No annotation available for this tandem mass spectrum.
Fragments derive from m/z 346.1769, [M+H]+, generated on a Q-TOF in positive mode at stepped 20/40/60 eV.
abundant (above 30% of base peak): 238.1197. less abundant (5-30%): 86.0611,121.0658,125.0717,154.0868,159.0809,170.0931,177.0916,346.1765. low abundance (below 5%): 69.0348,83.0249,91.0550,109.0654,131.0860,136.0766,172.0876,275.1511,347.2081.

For [M+H]+ the neutral molecule weighs 346.1769 - 1.0073 = 345.1696.
Got 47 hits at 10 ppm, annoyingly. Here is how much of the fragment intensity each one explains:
C11H23N9O2S +0.2 ppm, 98%
C18H23N3O4 +2.2 ppm, 99%
C16H20FN7O -5.0 ppm, 99%
Result: C18H23N3O4 (+2.2 ppm, RDBE 9). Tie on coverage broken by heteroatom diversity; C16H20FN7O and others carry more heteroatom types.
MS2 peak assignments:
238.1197 C11H16N3O3+, loss of C7H8O
177.0916 C11H13O2+, loss of C7H11N3O2
170.0931 C7H12N3O2+, loss of C11H12O2
159.0809 C11H11O+, loss of C7H13N3O3
154.0868 C8H12NO2+, loss of C10H12N2O2
125.0717 C6H9N2O+, loss of C12H15NO3
121.0658 C8H9O+, loss of C10H15N3O3
86.0611 C4H8NO+, loss of C14H16N2O3
83.0249 C3H3N2O+, loss of C15H21NO3
In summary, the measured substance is Cc1cccc(OCCCC(=O)N2CC(O)CC2c2nc(C)no2)c1, of composition C18H23N3O4.
